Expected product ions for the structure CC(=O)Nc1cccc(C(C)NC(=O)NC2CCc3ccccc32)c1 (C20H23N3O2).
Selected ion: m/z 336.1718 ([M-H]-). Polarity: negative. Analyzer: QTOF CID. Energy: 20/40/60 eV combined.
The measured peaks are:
Tall (above 30% of base peak): m/z 135.093 [C8H11N2-] 160.077 [C10H10NO-] 177.103 [C10H13N2O-] 203.083 [C11H11N2O2-] 294.161 [C18H20N3O-] 336.173 [C20H22N3O2-]
Medium (5-30%): m/z 118.067 [C8H8N-] 130.066 [C9H8N-] 134.062 [C8H8NO-] 161.072 [C9H9N2O-]
Short (below 5%): m/z 92.051 [C6H6N-]
Collision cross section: 181.8
